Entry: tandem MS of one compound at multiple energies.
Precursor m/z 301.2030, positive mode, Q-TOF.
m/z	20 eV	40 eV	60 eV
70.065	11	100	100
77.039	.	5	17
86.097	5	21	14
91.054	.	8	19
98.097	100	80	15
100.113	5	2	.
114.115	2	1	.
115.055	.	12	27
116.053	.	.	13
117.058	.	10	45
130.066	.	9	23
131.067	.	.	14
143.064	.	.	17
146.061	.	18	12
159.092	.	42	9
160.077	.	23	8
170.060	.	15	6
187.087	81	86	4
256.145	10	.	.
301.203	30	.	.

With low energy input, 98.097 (C6H12N+) is the prominent product ion; with high energy input, 70.065 (C4H8N+) is.
Fragmented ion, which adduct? [M+H]+. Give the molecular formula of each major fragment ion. 256.145 C15H18N3O+; 187.087 C11H11N2O+; 170.060 C11H8NO+; 159.092 C10H11N2+; 98.097 C6H12N+; 91.054 C7H7+; 86.097 C5H12N+; 77.039 C6H5+. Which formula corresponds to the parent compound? C17H24N4O. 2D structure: COc1ccccc1-n1nccc1CNCC1(N(C)C)CC1.
